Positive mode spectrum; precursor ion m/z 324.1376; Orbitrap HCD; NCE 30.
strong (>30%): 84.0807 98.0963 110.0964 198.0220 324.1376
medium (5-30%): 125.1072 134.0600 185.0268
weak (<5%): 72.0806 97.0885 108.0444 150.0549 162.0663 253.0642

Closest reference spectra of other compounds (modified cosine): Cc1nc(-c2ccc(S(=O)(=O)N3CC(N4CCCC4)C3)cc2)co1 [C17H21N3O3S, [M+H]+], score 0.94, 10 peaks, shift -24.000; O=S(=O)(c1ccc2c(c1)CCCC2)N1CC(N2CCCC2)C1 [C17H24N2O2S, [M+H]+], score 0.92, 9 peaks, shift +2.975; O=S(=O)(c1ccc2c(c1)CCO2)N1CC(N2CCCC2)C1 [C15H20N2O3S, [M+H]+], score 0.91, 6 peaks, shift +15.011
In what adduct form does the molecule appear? [M+H]+
So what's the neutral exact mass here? 323.1304
Which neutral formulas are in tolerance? C15H21N3O3S (-0.1 ppm), C9H20F3N3O6 (-0.3 ppm), C13H23F2N3S2 (+0.5 ppm), C10H22ClN7OS (+2.5 ppm); 18 CHNOPSFCl formulas within 5 ppm
Formula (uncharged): C15H21N3O3S
Which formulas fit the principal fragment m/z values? 253.0642 C11H13N2O3S+, 198.0220 C8H8NO3S+, 134.0600 C8H8NO+, 125.1072 C7H13N2+, 110.0964 C7H12N+, 98.0963 C6H12N+, 97.0885 C6H11N+, 84.0807 C5H10N+
Write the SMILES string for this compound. O=S(=O)(c1ccc(NC(C)=O)cc1)N1CC(N2CCCC2)C1
